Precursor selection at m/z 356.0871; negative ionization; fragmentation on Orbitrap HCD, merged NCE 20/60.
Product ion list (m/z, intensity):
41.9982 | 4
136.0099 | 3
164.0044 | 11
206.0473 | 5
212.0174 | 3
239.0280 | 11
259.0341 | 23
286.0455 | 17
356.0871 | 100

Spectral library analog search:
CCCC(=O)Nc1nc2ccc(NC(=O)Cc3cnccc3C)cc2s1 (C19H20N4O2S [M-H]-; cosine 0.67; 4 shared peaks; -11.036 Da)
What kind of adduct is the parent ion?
[M-H]-
Candidate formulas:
C18H16FN3O2S (-1.0 ppm), C13H16F5N3OS (+2.7 ppm), C11H13F2N9OS (+3.3 ppm), C9H16F5N3O6 (-4.3 ppm); 53 CHNOPSFCl formulas within 5 ppm
Based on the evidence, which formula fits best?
C18H16FN3O2S
Enter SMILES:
CCCC(=O)Nc1nc2ccc(NC(=O)c3ccccc3F)cc2s1
